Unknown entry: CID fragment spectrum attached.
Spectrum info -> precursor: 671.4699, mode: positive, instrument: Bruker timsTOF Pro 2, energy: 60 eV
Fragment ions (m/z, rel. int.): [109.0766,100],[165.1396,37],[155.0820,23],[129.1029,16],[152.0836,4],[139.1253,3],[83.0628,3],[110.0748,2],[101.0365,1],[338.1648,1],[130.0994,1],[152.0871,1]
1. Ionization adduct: [2M+H]+
2. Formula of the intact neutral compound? C17H29N5O2
3. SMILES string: Cc1nn(C(C)(C)C)cc1C(C)NC(=O)NCC(=O)N1CCCC1
